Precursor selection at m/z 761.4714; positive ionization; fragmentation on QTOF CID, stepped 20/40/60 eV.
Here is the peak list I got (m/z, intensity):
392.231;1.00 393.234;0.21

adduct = [2M+Na]+
neutral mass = 369.2416
formula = C22H31N3O2
fragments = 392.231 C22H31N3NaO2+
